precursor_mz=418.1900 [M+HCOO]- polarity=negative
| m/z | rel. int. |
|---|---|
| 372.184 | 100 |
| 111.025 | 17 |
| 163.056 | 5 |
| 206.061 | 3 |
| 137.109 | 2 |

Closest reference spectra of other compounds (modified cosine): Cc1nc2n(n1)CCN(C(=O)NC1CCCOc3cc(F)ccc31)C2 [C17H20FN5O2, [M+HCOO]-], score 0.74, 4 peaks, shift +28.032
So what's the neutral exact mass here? 373.1914
Anyone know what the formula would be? C19H24FN5O2
Annotate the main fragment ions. 372.184 C19H23FN5O2-; 163.056 C10H8FO-; 111.025 C6H4FO-
Degrees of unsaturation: 10
Structure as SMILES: O=C(NC1CCCOc2c(F)cccc21)N1CCCC(Cn2ccnn2)C1
Which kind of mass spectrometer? Bruker timsTOF Pro 2
Energy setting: 20/40/60 eV combined
Collision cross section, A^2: 210.0
